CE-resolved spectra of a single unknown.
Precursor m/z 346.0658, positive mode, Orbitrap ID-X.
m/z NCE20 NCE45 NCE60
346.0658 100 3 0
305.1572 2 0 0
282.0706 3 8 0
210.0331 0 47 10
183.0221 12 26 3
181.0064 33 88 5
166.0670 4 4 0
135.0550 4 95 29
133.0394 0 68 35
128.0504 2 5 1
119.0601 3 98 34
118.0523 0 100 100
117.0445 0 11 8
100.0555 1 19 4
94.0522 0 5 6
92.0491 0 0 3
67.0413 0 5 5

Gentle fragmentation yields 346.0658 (C13H14F2N3O4S+) as the main ion, while stronger fragmentation makes 118.0523 (C7H6N2+) the main ion.
Q: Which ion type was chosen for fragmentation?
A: [M+H]+
Q: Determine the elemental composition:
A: C13H13F2N3O4S
Q: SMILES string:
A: O=C(O)C1CN(S(=O)(=O)c2c[nH]c3ncccc23)CCC1(F)F
